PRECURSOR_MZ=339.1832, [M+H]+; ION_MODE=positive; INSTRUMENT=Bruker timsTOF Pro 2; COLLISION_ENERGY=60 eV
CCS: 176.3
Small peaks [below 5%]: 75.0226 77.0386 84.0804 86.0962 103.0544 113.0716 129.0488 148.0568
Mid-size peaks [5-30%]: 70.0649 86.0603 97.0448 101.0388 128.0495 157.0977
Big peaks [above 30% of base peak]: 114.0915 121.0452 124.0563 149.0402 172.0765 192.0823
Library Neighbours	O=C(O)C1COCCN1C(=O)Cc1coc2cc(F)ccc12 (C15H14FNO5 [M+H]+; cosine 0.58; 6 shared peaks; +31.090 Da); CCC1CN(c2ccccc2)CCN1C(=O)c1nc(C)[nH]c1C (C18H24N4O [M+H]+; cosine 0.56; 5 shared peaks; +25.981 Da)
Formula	C16H23FN4O3
Smiles	NC(=O)NC(CC(=O)NCCN1CCOCC1)c1ccccc1F
